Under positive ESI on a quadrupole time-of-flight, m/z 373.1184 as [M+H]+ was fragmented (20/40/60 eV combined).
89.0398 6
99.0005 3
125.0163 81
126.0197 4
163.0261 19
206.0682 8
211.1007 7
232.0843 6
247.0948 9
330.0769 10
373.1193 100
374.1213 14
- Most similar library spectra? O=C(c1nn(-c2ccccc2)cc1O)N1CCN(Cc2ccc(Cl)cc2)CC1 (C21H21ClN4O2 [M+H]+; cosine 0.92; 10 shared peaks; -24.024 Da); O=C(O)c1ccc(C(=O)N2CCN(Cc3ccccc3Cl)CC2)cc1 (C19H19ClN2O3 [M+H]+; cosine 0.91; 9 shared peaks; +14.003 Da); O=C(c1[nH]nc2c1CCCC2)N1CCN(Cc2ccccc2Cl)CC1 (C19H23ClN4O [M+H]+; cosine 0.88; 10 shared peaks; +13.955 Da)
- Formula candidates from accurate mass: C15H26Cl2O6 (+1.3 ppm), C17H17ClN6O2 (+2.6 ppm), C20H21FN2S2 (-5.1 ppm), C15H21FN4O2S2 (+5.7 ppm), C19H26Cl2OS (+8.0 ppm); 127 CHNOPSFCl formulas within 10 ppm
- Provide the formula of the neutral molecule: C17H17ClN6O2
- Parent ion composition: C17H18ClN6O2+
- Any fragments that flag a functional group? 125.0163 = chlorobenzyl
- Inferred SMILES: O=C(c1n[nH]c2c(=O)[nH]cnc12)N1CCN(Cc2cccc(Cl)c2)CC1
